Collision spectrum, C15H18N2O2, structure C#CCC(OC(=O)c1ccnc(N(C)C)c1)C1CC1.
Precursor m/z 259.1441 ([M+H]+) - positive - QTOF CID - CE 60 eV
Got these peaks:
80.050(16) (C5H6N+);122.025(15) (C6H4NO2+);123.032(100) (C6H5NO2+);124.040(85) (C6H6NO2+);151.051(44) (C7H7N2O2+);152.058(28) (C7H8N2O2+);165.066(25) (C8H9N2O2+);167.082(15) (C8H11N2O2+)
Collision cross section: 164.9
